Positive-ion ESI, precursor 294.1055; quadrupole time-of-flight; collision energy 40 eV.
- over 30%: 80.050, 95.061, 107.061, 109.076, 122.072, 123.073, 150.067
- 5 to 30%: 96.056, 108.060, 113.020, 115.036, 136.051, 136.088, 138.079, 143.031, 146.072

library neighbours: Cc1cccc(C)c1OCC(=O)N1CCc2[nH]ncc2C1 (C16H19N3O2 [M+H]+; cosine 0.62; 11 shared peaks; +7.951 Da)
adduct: [M+H]+
neutral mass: 293.0976
candidate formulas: C14H13F2N3O2 (+2.2 ppm), C7H18F3N5S2 (+9.0 ppm), C8H18ClF2N3O4 (+9.7 ppm); 33 CHNOPSFCl formulas within 10 ppm
formula: C14H13F2N3O2
fragments: 115.036 C6H5F2+, 109.076 C6H9N2+, 107.061 C6H7N2+, 96.056 C4H6N3+, 95.061 C5H7N2+
rdbe: 9
smiles: O=C(COc1ccc(F)c(F)c1)Nc1n[nH]cc1C1CC1
